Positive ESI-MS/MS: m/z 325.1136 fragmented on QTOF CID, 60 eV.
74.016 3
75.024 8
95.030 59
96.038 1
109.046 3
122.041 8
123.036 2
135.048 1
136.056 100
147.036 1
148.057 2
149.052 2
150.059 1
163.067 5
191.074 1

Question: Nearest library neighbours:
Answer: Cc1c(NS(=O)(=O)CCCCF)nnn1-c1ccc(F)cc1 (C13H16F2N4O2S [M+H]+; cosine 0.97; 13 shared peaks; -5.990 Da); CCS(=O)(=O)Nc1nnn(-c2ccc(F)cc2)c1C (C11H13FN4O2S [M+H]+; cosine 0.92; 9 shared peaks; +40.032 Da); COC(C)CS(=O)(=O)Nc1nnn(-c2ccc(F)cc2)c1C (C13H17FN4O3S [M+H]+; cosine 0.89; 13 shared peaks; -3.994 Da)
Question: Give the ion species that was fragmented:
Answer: [M+H]+
Question: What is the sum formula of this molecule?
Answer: C14H17FN4O2S
Question: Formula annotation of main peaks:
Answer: 95.030 C6H4F+
Question: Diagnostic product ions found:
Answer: 109.046 = fluorobenzyl
Question: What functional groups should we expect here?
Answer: sulfonamide, benzene ring, aryl fluoride
Question: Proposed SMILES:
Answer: C=CCCCS(=O)(=O)Nc1nnn(-c2ccc(F)cc2)c1C
